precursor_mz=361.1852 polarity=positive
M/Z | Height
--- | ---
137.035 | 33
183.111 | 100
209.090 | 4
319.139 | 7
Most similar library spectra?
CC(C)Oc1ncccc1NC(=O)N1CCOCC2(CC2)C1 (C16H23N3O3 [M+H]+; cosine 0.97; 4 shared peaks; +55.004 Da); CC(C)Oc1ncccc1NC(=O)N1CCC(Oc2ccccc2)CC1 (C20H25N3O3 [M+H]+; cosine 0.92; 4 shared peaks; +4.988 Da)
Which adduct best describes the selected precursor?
[M+H]+
Formula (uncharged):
C16H23F3N4O2
Mass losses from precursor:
C3H6 (propene) to 319.139
Inferred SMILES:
CC(C)Oc1ncccc1NC(=O)N1CCN(C(C)C(F)(F)F)CC1
Instrument:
Bruker timsTOF Pro 2
Energy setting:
20 eV
CCS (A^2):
186.6
